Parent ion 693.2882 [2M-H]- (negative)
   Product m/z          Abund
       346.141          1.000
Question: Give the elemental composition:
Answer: C17H21N3O5
Question: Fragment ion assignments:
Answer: 346.141 C17H20N3O5-
Question: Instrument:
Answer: Bruker timsTOF Pro 2
Question: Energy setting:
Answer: 40 eV
Question: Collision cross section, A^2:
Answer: 257.4
